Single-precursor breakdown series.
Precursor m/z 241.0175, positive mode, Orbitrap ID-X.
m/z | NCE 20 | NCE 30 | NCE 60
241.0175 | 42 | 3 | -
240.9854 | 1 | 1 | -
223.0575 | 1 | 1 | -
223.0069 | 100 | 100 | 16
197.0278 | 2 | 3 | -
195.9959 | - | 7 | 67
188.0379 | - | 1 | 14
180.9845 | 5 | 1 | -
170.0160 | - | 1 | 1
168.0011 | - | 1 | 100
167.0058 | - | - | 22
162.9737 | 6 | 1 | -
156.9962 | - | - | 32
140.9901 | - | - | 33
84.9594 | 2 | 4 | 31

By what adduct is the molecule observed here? [M+H]+
Give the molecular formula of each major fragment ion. 223.0069 C10H5ClFN2O+; 188.0379 C10H5FN2O+
Which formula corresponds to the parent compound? C10H6ClFN2O2
Name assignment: 3-(3-chloro-4-fluorophenyl)-1H-pyrazole-4-carboxylic acid
Translate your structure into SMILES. O=C(O)c1cn[nH]c1-c1ccc(F)c(Cl)c1
